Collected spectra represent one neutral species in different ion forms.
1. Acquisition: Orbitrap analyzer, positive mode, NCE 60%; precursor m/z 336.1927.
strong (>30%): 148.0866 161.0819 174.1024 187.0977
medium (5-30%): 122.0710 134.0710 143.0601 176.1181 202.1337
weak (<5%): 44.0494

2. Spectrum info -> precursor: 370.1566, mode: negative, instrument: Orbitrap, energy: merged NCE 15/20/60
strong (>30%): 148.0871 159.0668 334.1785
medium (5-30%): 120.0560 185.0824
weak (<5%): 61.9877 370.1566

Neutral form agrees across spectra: 335.1854 from 336.1927 as [M+H]+; 335.1872 from 370.1566 as [M+Cl]-.
FORMULA	C18H21N7
FRAGMENTS	from the [M+Cl]- precursor, 334.1785 C18H20N7-; 185.0824 C10H9N4-; 159.0668 C8H7N4-; 148.0871 C8H10N3-; 120.0560 C6H6N3-
SMILES	c1nc(C2CCC2)cc(N2CCN(c3ncnc4cc[nH]c34)CC2)n1
